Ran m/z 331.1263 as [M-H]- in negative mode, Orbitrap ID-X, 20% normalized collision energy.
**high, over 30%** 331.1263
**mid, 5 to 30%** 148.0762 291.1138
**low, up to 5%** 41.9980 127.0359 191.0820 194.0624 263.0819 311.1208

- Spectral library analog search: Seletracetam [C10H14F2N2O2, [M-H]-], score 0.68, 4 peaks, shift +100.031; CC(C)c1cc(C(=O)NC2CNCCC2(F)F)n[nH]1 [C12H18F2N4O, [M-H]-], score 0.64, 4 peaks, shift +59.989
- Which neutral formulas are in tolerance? C18H18F2N2O2 (-0.2 ppm), C8H16F4N8O2 (+1.0 ppm), C11H25ClN2O7 (-4.4 ppm); 32 CHNOPSFCl formulas within 5 ppm
- Proposed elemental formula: C18H18F2N2O2
- Label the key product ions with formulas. 311.1208 C18H16FN2O2-; 291.1138 C18H15N2O2-; 148.0762 C9H10NO-
- Groups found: amide; benzene ring; pyridine; aryl fluoride
- Enter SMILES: O=C(NCCc1cccc(F)c1F)c1cc(=O)[nH]c2c1CCCC2
